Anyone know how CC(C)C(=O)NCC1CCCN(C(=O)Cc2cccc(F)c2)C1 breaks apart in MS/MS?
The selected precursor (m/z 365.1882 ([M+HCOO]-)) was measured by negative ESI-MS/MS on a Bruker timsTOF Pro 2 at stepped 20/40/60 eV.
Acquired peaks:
big peaks: 183.1500 [C10H19N2O-] 319.1821 [C18H24FN2O2-]
mid-size peaks: 86.0602 [C4H8NO-] 135.0252 [C8H4FO-]
small peaks: 181.1340 [C10H17N2O-] 320.1742
